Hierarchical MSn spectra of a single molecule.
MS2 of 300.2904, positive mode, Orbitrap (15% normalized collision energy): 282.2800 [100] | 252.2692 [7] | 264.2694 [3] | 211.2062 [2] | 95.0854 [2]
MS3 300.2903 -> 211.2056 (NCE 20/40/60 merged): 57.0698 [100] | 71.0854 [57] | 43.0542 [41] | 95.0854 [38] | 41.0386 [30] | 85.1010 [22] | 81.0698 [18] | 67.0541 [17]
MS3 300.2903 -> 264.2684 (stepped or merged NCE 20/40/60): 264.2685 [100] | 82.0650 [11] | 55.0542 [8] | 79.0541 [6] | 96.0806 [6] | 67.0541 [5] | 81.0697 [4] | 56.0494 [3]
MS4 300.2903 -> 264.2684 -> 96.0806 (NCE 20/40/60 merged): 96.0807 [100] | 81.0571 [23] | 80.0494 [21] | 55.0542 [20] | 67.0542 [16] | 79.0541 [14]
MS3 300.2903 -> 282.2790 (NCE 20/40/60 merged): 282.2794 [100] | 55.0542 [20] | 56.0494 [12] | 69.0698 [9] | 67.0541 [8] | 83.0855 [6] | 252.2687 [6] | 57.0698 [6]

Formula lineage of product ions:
C18H38NO2+ -(C4H11NO)-> C14H27O+
C18H38NO2+ -(H4O2)-> C18H34N+ -(C12H24)-> C6H10N+
C18H38NO2+ -(H2O)-> C18H36NO+
Question: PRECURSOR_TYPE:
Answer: [M+H]+
Question: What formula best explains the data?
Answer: C18H37NO2
Question: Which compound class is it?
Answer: Organic nitrogen compounds > Organonitrogen compounds > Amines
Question: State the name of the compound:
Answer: sphingosine
Question: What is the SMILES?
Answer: C(CCC)CCCCCCCCCC=CC(O)C(N)CO
Question: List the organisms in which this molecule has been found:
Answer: Homo sapiens
